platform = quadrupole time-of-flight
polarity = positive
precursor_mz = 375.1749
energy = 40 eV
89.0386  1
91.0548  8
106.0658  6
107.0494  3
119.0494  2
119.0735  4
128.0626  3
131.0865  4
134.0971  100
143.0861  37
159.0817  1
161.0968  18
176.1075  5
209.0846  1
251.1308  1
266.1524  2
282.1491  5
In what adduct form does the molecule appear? [M+H]+. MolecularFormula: C20H26N2O3S. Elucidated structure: CCNS(=O)(=O)c1ccc(CNC(=O)c2ccccc2CC(C)C)cc1.
